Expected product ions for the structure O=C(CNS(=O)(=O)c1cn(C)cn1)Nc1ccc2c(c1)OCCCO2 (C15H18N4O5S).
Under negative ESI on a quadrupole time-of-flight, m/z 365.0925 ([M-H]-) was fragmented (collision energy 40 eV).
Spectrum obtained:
m/z|Abund %|annotation
365.0926|15|C15H17N4O5S-
219.0781|7|C11H11N2O3-
192.0664|20|C10H10NO3-
190.0507|9|C10H8NO3-
174.0559|11|C10H8NO2-
164.0714|18|C9H10NO2-
160.0186|100|C4H6N3O2S-
145.0079|28|C4H5N2O2S-
134.0613|33|C8H8NO-
120.0452|7|C7H6NO-
108.0450|7|C6H6NO-
81.0456|18|C4H5N2-
Ion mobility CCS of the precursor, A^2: 191.0
